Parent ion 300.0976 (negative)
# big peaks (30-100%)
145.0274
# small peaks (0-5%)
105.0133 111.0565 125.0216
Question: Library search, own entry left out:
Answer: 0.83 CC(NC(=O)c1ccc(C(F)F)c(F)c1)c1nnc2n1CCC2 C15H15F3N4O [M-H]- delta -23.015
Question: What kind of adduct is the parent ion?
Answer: [M-H]-
Question: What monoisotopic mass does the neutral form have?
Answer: 301.1038
Question: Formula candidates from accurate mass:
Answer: C8H20N3O7P (+3.3 ppm), C13H14F3N3O2 (+3.5 ppm), C12H25Cl2NOS (+4.9 ppm), C8H15ClF3N7 (+6.4 ppm); 38 CHNOPSFCl formulas within 10 ppm
Question: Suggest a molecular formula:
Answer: C13H14F3N3O2
Question: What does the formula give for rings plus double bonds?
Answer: 7
Question: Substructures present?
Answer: amide, urea, benzene ring, pyrrolidine, trifluoromethyl
Question: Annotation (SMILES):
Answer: NC(=O)N1CCC(NC(=O)c2cccc(C(F)(F)F)c2)C1
Question: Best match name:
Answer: 3-[3-(trifluoromethyl)benzamido]pyrrolidine-1-carboxamide
Question: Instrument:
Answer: Bruker timsTOF Pro 2
Question: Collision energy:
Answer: 60 eV
Question: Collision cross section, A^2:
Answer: 168.3
